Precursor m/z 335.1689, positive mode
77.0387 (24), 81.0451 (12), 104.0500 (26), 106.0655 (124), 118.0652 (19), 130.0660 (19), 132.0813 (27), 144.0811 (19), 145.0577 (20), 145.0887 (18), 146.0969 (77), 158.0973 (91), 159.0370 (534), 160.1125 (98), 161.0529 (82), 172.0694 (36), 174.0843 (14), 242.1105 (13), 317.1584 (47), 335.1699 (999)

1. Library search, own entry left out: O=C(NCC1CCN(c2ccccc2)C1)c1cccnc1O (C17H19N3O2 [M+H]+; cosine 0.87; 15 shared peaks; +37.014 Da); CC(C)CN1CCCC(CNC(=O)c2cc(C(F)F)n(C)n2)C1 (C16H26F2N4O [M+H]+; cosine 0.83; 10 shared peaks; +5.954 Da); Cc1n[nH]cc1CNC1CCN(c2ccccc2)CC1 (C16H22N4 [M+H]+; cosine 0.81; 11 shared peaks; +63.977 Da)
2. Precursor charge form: [M+H]+
3. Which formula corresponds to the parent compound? C17H20F2N4O
4. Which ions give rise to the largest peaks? 317.1584 C17H19F2N4+; 172.0694 C7H8F2N3+; 161.0529 C6H7F2N2O+; 160.1125 C11H14N+; 159.0370 C6H5F2N2O+; 146.0969 C10H12N+; 106.0655 C7H8N+
5. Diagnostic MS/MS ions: 77.0387 = phenyl
6. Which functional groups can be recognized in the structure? amide; aniline nitrogen; benzene ring; pyrrolidine; pyrazole
7. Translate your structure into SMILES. Cn1nc(C(=O)NCC2CCN(c3ccccc3)C2)cc1C(F)F
8. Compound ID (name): 5-(difluoromethyl)-1-methyl-N-[(1-phenylpyrrolidin-3-yl)methyl]-1H-pyrazole-3-carboxamide
9. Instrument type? Bruker timsTOF Pro 2
10. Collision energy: stepped 20/40/60 eV
11. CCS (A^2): 179.1
